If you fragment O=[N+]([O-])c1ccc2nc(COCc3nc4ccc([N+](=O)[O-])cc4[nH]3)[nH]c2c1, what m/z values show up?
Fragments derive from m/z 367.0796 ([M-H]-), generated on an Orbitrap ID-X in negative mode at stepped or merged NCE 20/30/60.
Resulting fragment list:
132.0325 110
146.0481 207
160.0275 46
162.0304 721
176.0461 292
190.0253 283
192.0409 741
367.0781 999
